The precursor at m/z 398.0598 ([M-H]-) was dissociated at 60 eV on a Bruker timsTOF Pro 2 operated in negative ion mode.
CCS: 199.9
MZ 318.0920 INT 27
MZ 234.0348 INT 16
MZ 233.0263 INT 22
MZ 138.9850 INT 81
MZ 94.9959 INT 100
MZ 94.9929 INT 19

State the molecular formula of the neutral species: C16H18ClN3O5S. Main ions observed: 318.0920 C15H16N3O3S-, 234.0348 C10H8N3O2S-, 138.9850 C6H3O2S-. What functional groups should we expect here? carboxylic acid, sulfonamide, benzene ring, pyrazole, aryl chloride. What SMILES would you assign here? Cc1c(NS(=O)(=O)c2ccc(C(=O)O)c(Cl)c2)cnn1C1CCOCC1.
